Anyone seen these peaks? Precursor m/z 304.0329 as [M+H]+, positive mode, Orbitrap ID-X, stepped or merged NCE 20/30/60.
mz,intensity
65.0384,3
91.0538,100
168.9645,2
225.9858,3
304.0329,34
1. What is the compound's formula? C15H14BrNO
2. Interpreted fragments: 91.0538 C7H7+
3. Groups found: amide, benzene ring, aryl bromide
4. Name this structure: N-benzyl-2-(2-bromophenyl)acetamide
5. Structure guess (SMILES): O=C(Cc1ccccc1Br)NCc1ccccc1
